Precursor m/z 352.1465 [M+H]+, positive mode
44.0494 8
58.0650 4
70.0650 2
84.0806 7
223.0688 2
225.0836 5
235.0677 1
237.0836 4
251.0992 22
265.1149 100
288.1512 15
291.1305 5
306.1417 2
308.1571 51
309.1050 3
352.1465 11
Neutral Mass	351.1394
Candidate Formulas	C17H19F2N3O3 (-0.6 ppm), C14H23ClF5NO (+1.1 ppm), C10H19F2N9OS (-2.6 ppm), C12H22F5N3OS (-3.3 ppm), C12H22FN5O4S (+4.5 ppm); 32 CHNOPSFCl formulas within 5 ppm
Formula	C17H19F2N3O3
Fragments	308.1571 C16H20F2N3O+, 265.1149 C14H15F2N2O+, 251.0992 C13H13F2N2O+
Class	Organoheterocyclic compounds > Quinolines and derivatives > Quinoline carboxylic acids
Smiles	n1(CC)cc(C(=O)O)c(=O)c2cc(F)c(N3CCNC(C)C3)c(F)c21
Name	lomefloxacin
Instrument	Orbitrap ID-X
Collision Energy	30% (normalized)
